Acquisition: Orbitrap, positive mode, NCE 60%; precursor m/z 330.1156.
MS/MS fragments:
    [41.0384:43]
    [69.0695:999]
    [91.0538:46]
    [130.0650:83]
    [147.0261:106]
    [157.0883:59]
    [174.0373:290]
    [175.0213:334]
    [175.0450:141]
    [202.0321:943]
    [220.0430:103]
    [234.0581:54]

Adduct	[M+H]+
Formula	C18H19NO3S
Name	methyl 2-[(cyclopentylcarbonyl)amino]-5-phenylthiophene-3-carboxylate
Smiles	COC(=O)c1cc(-c2ccccc2)sc1NC(=O)C1CCCC1
